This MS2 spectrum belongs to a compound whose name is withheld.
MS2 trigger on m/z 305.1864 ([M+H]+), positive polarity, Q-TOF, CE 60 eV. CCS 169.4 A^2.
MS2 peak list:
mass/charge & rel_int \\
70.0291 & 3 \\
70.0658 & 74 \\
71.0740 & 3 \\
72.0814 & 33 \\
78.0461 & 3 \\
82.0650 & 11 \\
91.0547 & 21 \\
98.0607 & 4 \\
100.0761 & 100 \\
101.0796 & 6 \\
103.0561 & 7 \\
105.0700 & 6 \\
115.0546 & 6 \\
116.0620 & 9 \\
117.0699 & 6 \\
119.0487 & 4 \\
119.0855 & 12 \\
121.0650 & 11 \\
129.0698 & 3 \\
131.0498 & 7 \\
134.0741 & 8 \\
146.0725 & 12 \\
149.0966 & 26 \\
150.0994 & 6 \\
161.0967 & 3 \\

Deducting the [M+H]+ adduct from the precursor gives 305.1864 - 1.0073 = 304.1791 Da.
Tolerance 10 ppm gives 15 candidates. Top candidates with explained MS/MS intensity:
C10H24N8OS -0.8 ppm, 82%
C17H24N2O3 +1.4 ppm, 94%
C11H25N6O2P +4.8 ppm, 90%
C10H21FN8O2 +6.5 ppm, 92%
Result: C17H24N2O3 explains the most MS/MS signal at +1.4 ppm, RDBE 7.
Explaining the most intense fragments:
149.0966 C10H13O+, loss of C7H12N2O2
146.0725 C10H10O+, loss of C7H15N2O2
119.0855 C9H11+, loss of C8H14N2O3
100.0761 C5H10NO+, loss of C12H15NO2; methylene-morpholinium
91.0547 C7H7+, loss of C10H18N2O3; benzyl/tropylium
72.0814 C4H10N+, loss of C13H15NO3
70.0658 C4H8N+, loss of C13H17NO3
Fragments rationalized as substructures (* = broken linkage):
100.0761 *C1CN(C)CCO1
72.0814 *CCN(C)C*
70.0658 *CCN(C)C*
The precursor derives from 7-methoxy-3-(4-methylmorpholine-2-carbonyl)-2,3,4,5-tetrahydro-1H-3-benzazepine (C17H24N2O3), SMILES COc1ccc2c(c1)CCN(C(=O)C1CN(C)CCO1)CC2.
